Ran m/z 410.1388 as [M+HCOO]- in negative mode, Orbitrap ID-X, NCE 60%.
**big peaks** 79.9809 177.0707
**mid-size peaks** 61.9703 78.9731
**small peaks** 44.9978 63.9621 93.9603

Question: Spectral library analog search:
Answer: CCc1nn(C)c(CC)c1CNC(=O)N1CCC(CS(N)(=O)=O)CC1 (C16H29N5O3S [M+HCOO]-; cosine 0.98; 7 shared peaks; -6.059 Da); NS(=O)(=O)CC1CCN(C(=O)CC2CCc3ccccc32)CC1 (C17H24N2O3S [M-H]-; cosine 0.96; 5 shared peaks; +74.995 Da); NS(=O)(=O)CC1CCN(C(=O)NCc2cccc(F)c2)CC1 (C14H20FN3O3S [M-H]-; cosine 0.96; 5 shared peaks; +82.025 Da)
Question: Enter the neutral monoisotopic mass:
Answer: 365.1409
Question: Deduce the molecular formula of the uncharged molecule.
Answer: C17H23N3O4S
Question: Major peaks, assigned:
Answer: 79.9809 H2NO2S-, 78.9731 HNO2S-, 63.9621 O2S-, 61.9703 NOS-
Question: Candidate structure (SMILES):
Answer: Cc1oc2ccccc2c1CNC(=O)N1CCC(CS(N)(=O)=O)CC1
